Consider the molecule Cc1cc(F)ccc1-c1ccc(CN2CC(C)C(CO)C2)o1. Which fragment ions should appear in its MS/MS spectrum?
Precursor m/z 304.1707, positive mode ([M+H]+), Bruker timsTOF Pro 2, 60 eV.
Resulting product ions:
79.0179 <2>, 109.0452 <16>, 115.0547 <3>, 133.0458 <6>, 137.0401 <13>, 141.0705 <3>, 145.0456 <6>, 146.0533 <100>, 159.0610 <6>, 160.0667 <3>, 161.0764 <4>, 189.0712 <12>
CCS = 174.8
